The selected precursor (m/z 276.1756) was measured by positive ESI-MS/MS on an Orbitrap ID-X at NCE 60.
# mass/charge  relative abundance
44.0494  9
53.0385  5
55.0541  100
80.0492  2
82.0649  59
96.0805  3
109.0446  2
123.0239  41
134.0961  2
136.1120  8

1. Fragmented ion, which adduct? [M+H]+
2. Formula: C17H22FNO
3. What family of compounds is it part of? Carbonyl compounds
4. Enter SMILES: O=C(CC1CCN(CC2CC2)CC1)c1ccc(F)cc1
